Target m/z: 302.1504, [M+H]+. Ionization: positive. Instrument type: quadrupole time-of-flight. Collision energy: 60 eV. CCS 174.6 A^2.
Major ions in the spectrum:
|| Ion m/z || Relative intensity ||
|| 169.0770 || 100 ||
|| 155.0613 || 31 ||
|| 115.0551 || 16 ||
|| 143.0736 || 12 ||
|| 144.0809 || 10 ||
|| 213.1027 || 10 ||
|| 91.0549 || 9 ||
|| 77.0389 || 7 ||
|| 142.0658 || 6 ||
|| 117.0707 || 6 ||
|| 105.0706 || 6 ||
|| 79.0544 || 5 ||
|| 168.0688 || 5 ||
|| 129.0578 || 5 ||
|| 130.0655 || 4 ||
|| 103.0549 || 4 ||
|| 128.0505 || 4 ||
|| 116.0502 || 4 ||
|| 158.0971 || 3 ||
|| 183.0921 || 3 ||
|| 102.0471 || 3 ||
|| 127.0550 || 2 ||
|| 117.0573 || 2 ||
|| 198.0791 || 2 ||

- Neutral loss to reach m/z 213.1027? C3H7NO2
- What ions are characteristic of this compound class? 77.0389 = phenyl
- Best-fit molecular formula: C16H19N3O3
- functional_groups: ester; amide; benzene ring; pyrazole
- Suggested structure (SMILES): Cc1cc(C)cc(-n2nc(C(=O)OC(C)C(N)=O)cc2C)c1
